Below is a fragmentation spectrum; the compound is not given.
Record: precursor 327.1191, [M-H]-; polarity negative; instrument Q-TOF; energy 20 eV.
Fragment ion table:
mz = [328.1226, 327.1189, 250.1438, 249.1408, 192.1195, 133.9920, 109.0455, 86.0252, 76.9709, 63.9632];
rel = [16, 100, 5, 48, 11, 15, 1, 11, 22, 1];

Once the [M-H]- adduct is accounted for, M = 327.1191 + 1.0073 = 328.1264 Da.
Exam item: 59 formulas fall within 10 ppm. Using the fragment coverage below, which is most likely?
C17H25ClO2S 0.0 ppm, 75%
C12H22F2N2O4S -1.4 ppm, 80%
C15H21FN2O3S +2.1 ppm, 88%
C9H22FN6O2PS +5.2 ppm, 88%
Parsimony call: C15H21FN2O3S (+2.1 ppm, RDBE 6) beats C9H22FN6O2PS, which covers the fragments equally but needs more heteroatom kinds.
Observed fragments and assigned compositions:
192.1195 C12H15FN-, loss of C3H5NO3S
133.9920 C3H4NO3S-, loss of C12H16FN
76.9709 CHO2S-, loss of C14H19FN2O
Fragment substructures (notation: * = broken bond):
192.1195 *N1CCC(Cc2ccc(F)cc2)CC1
133.9920 *C(=O)CS(=O)(=O)NC
76.9709 *CS(*)(=O)=O
It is 2-{4-[(4-fluorophenyl)methyl]piperidin-1-yl}-N-methyl-2-oxoethane-1-sulfonamide, C15H21FN2O3S; SMILES string CNS(=O)(=O)CC(=O)N1CCC(Cc2ccc(F)cc2)CC1.
